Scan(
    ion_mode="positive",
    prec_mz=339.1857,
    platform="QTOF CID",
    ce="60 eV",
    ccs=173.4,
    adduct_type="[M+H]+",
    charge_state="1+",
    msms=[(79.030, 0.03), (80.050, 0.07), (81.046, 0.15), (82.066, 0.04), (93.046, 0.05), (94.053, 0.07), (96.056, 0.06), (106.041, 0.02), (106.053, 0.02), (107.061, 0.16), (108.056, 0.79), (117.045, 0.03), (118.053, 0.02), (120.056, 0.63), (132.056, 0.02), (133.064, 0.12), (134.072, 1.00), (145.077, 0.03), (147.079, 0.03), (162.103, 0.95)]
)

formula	C16H26N4O2S
rdbe	6
smiles	CS(=O)(=O)C1CCCCC1NC1CCCN(c2cccnn2)C1
